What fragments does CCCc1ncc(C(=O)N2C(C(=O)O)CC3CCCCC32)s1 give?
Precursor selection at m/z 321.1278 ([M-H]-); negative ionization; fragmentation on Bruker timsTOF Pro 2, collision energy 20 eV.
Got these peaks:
+++ (> 30 %): [208.080 [C11H14NOS-]; 277.138 [C15H21N2OS-]; 321.128 [C16H21N2O3S-]]
++ (5–30 %): [126.038 [C6H8NS-]]
+ (≤ 5 %): [150.093 [C9H12NO-]]
CCS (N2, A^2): 252.6
